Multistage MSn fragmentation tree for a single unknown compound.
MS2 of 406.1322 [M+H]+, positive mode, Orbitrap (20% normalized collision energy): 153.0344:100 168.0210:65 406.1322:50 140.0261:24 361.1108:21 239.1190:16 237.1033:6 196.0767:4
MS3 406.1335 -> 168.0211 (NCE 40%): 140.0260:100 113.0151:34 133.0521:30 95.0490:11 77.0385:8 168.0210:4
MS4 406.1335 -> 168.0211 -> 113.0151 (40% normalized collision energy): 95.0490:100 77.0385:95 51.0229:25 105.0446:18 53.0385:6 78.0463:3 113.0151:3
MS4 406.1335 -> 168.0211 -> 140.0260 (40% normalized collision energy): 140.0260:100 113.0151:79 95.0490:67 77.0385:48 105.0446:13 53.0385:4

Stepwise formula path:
C20H22ClFN3O3+ -(C12H15FN2O2)-> C8H7ClNO+ -(C2HNO)-> C6H6Cl+
C20H22ClFN3O3+ -(C12H15FN2O2)-> C8H7ClNO+ -(CO)-> C7H7ClN+
formula	C20H21ClFN3O3
smiles	COc1ccc(F)cc1C(=O)N1CCN(C(C(N)=O)c2ccc(Cl)cc2)CC1
